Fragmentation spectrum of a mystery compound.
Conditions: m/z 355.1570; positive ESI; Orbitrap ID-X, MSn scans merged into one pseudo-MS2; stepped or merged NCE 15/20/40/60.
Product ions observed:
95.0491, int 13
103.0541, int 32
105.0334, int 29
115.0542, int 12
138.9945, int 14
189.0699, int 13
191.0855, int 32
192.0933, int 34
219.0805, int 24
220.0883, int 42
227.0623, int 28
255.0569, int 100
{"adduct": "[M+H]+", "formula": "C21H23ClN2O", "smiles": "C1CN(C2=C(c3ccccc3)CCOc3cc(Cl)ccc32)CCN1C"}
